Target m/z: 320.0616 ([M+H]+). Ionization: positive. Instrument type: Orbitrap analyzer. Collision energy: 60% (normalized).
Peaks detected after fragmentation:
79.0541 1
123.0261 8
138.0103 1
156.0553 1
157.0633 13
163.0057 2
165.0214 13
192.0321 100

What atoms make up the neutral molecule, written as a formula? C15H14ClN3OS. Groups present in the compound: alcohol, benzene ring, thiophene, pyrimidine, aryl chloride. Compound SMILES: n1cnc2ccc(Cl)cc2c1NCCC(O)c1ccsc1.
